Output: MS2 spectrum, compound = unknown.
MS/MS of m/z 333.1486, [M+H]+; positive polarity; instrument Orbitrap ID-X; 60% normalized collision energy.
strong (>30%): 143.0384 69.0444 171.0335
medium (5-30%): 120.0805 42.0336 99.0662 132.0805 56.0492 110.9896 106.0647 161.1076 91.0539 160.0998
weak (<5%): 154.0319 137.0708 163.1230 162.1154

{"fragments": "171.0335 C5H7N4OS+; 143.0384 C4H7N4S+; 120.0805 C8H10N+", "formula": "C15H20N6OS", "smiles": "Cc1nnc(SCC(=O)N2CCN(c3ccccc3)CC2)n1N"}
